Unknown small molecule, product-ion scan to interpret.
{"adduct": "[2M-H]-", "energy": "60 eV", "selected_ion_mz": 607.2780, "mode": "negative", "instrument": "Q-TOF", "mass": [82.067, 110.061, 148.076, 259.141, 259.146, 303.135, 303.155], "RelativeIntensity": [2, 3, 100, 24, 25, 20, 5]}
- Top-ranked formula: C16H20N2O4
- Which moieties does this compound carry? carboxylic acid, amide, benzene ring
- Molecule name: 1-[4-(dimethylcarbamoyl)benzamido]cyclopentane-1-carboxylic acid
- Annotation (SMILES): CN(C)C(=O)c1ccc(C(=O)NC2(C(=O)O)CCCC2)cc1
